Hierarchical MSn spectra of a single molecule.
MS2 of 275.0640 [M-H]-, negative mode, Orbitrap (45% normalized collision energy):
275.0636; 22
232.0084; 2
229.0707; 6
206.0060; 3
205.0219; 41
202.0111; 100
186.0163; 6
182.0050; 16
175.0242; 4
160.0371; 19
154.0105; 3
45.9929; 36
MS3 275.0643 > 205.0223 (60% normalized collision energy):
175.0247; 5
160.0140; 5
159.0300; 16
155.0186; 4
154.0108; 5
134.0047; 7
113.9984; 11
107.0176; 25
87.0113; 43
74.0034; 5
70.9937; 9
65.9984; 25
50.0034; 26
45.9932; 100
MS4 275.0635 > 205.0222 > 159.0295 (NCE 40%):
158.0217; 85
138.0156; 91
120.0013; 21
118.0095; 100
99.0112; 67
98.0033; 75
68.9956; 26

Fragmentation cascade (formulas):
C11H10F3N2O3- -(CH7FO2)-> C10H3F2N2O-
Q: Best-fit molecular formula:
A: C11H11F3N2O3
Q: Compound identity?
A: flutamide
Q: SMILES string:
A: CC(C)C(=O)Nc1ccc([N+](=O)[O-])c(C(F)(F)F)c1
